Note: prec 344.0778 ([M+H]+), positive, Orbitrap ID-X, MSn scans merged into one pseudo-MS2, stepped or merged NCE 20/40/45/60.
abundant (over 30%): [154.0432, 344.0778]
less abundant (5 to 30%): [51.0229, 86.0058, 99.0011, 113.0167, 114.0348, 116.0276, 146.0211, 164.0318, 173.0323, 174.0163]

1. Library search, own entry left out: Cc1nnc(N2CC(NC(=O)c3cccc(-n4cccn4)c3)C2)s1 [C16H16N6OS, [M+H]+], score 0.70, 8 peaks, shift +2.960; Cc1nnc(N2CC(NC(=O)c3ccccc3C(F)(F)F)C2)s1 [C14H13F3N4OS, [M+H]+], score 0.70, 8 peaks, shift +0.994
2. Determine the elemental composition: C13H12F3N5OS
3. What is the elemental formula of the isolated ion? C13H13F3N5OS+
4. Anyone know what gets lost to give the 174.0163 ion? C6H10N4S
5. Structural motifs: amide, pyridine, trifluoromethyl
6. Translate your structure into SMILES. Cc1nnc(N2CC(NC(=O)c3ccc(C(F)(F)F)nc3)C2)s1
